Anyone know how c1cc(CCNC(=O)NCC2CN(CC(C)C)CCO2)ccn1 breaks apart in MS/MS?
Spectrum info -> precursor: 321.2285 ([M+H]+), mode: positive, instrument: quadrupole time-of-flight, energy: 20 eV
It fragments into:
HIGH [> 30 %] | 106.0656 [C7H8N+]; 199.1448 [C10H19N2O2+]; 216.1713 [C10H22N3O2+]; 321.2291 [C17H29N4O2+]
MID [5–30 %] | 123.0924 [C7H11N2+]; 173.1654 [C9H21N2O+]
LOW [≤ 5 %] | 149.0720 [C8H9N2O+]; 156.1383 [C9H18NO+]
